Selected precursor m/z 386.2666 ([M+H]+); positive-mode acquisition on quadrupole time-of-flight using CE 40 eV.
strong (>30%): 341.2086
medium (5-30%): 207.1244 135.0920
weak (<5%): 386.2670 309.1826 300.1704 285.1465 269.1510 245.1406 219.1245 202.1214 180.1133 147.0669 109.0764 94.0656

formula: C20H31N7O
smiles: COC1CC(CN(C)C)N(c2cc(N3CCCc4c(cnn4C)C3)ncn2)C1
